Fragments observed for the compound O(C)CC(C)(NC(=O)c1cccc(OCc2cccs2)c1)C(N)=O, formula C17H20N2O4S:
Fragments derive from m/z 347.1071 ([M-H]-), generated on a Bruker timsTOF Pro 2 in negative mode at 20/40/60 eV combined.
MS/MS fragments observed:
135.0453 (89) C8H7O2-
174.0560 (358) C10H8NO2-
176.0715 (929) C10H10NO2-
206.0825 (281) C11H12NO3-
207.0893 (142) C11H13NO3-
250.0960 (438) C12H14N2O4-
272.0763 (130) C15H14NO2S-
347.1075 (1000) C17H19N2O4S-
Collision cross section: 187.6
